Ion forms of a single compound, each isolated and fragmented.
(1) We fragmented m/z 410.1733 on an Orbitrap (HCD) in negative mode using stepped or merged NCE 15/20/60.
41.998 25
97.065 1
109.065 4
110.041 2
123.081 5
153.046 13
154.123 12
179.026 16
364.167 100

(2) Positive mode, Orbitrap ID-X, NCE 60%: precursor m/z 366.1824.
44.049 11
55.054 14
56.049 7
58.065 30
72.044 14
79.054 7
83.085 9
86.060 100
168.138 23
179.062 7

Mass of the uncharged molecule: 365.1751 from 410.1733 as [M+HCOO]-; 365.1751 from 366.1824 as [M+H]+.
What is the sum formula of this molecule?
C18H24FN3O4
Can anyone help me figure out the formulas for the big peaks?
from the [M+H]+ precursor, 168.138 C10H18NO+; 86.060 C4H8NO+; 72.044 C3H6NO+; 58.065 C3H8N+; 55.054 C4H7+
Which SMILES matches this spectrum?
NC(=O)c1cc(NC(=O)N2CCOCC2C2CCCCC2O)ccc1F
